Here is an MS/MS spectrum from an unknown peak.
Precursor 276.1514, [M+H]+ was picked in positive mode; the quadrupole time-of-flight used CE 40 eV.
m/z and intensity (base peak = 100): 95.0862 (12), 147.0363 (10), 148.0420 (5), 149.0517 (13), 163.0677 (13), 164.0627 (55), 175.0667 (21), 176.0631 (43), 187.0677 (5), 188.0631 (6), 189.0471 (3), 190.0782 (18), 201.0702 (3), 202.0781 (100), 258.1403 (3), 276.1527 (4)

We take [M+H]+, so the intact neutral weighs 276.1514 - 1.0073 = 275.1441 Da.
Against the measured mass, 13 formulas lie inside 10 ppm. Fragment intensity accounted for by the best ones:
C15H18FN3O +2.7 ppm, 98%
C18H17N3 +6.8 ppm, 77%
C8H15F2N9 +8.3 ppm, 74%
C10H21N5O2S +9.2 ppm, 99%
The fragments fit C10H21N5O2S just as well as C15H18FN3O, but the true formula is C15H18FN3O (+2.7 ppm, RDBE 8).
Reading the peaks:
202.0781 C11H9FN3+, loss of C4H10O
190.0782 C10H9FN3+, loss of C5H10O
176.0631 C9H7FN3+, loss of C6H12O
175.0667 C10H8FN2+, loss of C5H11NO
164.0627 C8H7FN3+, loss of C7H12O
Bond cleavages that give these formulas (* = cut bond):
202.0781 *CC(*)CNc1ncnc2ccc(F)cc12
190.0782 *C(*)CNc1ncnc2ccc(F)cc12
176.0631 *CNc1ncnc2ccc(F)cc12
164.0627 *Nc1ncnc2ccc(F)cc12
Everything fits N-[(5,5-dimethyloxolan-2-yl)methyl]-6-fluoroquinazolin-4-amine, C15H18FN3O, SMILES CC1(C)CCC(CNc2ncnc3ccc(F)cc23)O1.
